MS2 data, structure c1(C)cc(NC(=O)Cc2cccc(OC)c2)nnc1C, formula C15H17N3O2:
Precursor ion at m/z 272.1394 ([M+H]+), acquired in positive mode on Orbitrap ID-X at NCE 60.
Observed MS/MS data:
big peaks [30-100%]: m/z 124.0866 [C6H10N3+]
mid-size peaks [5-30%]: m/z 121.0645 [C8H9O+]	91.0539 [C7H7+]	81.0570
small peaks [0-5%]: m/z 95.0488 [C6H7O+]	79.0539 [C6H7+]	80.0492	107.0601 [C6H7N2+]	150.0660 [C7H8N3O+]
